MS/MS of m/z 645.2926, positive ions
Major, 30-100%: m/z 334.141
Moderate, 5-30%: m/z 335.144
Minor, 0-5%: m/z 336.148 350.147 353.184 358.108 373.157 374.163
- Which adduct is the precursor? [2M+Na]+
- Which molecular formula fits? C19H21NO3
- Fragment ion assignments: 334.141 C19H21NNaO3+
- MS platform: Bruker timsTOF Pro 2
- Which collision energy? stepped 20/40/60 eV
- Collision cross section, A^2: 258.0
